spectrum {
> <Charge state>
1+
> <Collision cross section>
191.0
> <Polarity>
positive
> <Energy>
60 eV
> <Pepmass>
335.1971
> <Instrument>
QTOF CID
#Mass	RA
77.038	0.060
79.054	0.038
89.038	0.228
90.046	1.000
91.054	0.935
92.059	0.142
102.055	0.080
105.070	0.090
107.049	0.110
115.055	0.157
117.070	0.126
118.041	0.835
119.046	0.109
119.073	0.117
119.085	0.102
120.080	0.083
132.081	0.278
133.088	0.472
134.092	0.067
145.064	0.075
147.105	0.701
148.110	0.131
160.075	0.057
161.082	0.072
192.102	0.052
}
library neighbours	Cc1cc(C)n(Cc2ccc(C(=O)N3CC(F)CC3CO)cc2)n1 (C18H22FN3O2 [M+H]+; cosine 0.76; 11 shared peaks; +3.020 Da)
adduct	[M+H]+
candidate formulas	C18H26N2O4 (+1.7 ppm), C16H28F2N2OS (+2.3 ppm), C13H26F4N2O3 (+5.6 ppm), C11H23FN8O3 (+6.3 ppm); 28 CHNOPSFCl formulas within 10 ppm
formula	C18H26N2O4
fragments	147.105 C10H13N+, 133.088 C9H11N+, 132.081 C9H10N+, 118.041 C8H6O+, 115.055 C9H7+, 91.054 C7H7+, 90.046 C7H6+, 89.038 C7H5+
smiles	CC1CN(Cc2ccc(C(=O)N(C)C(C)C(=O)O)cc2)CC(C)O1
name	2-(1-{4-[(2,6-dimethylmorpholin-4-yl)methyl]phenyl}-N-methylformamido)propanoic acid
